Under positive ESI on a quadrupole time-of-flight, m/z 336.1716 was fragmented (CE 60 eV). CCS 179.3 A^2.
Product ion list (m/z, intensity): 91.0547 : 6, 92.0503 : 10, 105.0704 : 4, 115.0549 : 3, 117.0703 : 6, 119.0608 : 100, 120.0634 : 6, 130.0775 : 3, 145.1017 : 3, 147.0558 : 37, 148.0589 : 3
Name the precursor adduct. [M+H]+. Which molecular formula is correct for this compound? C20H21N3O2. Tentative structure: C(=O)(Cn1c(=O)[nH]c2ccccc21)N1Cc2ccccc2CC1CC. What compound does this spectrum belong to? 1-[2-(3-ethyl-1,2,3,4-tetrahydroisoquinolin-2-yl)-2-oxoethyl]-2,3-dihydro-1H-1,3-benzodiazol-2-one.
